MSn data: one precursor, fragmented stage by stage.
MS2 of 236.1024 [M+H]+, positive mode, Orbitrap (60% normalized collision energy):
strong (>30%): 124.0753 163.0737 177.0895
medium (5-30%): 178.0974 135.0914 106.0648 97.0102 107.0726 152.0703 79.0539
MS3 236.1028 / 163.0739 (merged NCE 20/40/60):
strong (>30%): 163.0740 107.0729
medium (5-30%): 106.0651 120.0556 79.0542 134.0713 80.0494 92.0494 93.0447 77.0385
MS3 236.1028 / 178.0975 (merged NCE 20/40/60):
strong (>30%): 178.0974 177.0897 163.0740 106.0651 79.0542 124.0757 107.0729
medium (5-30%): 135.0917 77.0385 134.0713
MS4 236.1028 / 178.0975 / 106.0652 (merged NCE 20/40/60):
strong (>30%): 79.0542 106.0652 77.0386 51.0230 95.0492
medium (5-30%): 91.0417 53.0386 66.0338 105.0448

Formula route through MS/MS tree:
C11H14N3O3+, minus C3H5O2 gives C8H9N3O+
C11H14N3O3+, minus C2H2O2 gives C9H12N3O+
Determine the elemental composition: C11H13N3O3. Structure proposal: C(Oc1nn(C)c2nc(C)cc(C)c12)C(=O)O. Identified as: 2-({1,4,6-trimethyl-1H-pyrazolo[3,4-b]pyridin-3-yl}oxy)acetic acid.
